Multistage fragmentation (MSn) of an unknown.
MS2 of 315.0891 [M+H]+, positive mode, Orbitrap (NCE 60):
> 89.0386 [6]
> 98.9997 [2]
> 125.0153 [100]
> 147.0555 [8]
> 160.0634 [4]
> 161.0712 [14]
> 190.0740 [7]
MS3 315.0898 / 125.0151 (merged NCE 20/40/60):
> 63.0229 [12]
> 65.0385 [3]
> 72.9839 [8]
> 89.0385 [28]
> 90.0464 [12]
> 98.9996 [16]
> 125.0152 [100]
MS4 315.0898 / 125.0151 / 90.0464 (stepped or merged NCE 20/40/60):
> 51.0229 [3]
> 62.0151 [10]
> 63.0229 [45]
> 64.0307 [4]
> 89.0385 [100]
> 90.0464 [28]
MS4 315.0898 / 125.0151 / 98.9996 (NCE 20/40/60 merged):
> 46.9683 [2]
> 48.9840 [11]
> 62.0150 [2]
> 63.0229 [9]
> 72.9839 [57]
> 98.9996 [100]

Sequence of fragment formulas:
C17H16ClN2O2+, minus C10H10N2O2 gives C7H6Cl+, minus Cl gives C7H6+
C17H16ClN2O2+, minus C10H10N2O2 gives C7H6Cl+, minus C2H2 gives C5H4Cl+
Formula: C17H15ClN2O2
Smiles: COc1cc(N)c2nc(OCc3cccc(Cl)c3)ccc2c1
